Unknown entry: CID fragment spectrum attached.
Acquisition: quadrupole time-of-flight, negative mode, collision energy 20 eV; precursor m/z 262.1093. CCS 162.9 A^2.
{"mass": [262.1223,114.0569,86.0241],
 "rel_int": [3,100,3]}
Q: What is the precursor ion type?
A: [M-H]-
Q: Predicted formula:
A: C14H17NO4
Q: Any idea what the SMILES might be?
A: COc1ccccc1CC(=O)N(CC(=O)O)C1CC1
